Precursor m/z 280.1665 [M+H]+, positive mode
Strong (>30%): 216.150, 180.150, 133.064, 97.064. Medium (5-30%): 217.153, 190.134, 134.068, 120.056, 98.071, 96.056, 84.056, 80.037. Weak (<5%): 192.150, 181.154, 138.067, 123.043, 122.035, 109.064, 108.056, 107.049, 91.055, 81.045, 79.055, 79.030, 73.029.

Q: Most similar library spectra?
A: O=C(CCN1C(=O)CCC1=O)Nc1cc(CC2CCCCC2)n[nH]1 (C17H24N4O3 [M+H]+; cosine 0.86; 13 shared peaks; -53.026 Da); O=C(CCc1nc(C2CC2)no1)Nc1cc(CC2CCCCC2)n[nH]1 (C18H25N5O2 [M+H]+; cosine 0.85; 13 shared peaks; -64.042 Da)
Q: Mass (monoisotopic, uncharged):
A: 279.1583
Q: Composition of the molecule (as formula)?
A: C14H21N3O3
Q: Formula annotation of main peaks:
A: 216.150 C13H18N3+; 190.134 C11H16N3+; 180.150 C10H18N3+; 122.035 C5H4N3O+; 120.056 C6H6N3+; 96.056 C4H6N3+; 84.056 C3H6N3+; 80.037 C4H4N2+
Q: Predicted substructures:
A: carboxylic acid; amide; pyrazole
Q: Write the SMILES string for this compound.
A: O=C(O)CCC(=O)Nc1cc(CC2CCCCC2)n[nH]1
Q: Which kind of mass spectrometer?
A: Bruker timsTOF Pro 2
Q: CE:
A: 60 eV
Q: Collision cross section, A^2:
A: 173.7
